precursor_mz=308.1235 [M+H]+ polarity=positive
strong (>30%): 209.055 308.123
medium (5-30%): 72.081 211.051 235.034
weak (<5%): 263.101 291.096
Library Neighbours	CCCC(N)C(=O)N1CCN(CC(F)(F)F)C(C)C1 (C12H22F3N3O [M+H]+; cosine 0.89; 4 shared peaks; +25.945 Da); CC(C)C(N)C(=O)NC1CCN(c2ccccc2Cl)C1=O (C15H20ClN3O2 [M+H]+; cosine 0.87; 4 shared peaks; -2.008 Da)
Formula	C15H18FN3OS
Smiles	Cc1sc(NC(=O)C(N)C(C)C)nc1-c1ccc(F)cc1
Name	(2S)-2-amino-N-[4-(4-fluorophenyl)-5-methyl-1,3-thiazol-2-yl]-3-methylbutanamide
Instrument	Bruker timsTOF Pro 2
Collision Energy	20 eV
Ccs	174.7
